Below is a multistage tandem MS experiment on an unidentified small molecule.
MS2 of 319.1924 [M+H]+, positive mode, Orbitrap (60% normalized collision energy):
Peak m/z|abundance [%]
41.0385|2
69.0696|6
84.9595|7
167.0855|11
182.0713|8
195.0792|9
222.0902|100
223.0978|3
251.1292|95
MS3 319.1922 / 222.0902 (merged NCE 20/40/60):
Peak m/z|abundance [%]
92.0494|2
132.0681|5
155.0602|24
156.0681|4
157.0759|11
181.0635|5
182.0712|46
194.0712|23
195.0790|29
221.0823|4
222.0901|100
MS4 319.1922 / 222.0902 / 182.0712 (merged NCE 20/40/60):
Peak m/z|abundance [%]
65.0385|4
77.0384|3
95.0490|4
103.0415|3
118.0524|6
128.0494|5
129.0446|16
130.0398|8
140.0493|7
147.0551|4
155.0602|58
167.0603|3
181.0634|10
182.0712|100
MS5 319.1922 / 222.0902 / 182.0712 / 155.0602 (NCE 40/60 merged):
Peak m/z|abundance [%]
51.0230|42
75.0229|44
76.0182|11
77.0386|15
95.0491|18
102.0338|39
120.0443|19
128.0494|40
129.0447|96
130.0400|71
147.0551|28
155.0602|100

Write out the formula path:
C20H23N4+, minus C7H13 gives C13H10N4+, minus C2H2N gives C11H8N3+, minus CHN gives C10H7N2+
formula: C20H22N4
smiles: CCCc1cc(NC2CCCC2)n2c(nc3ccccc32)c1C#N
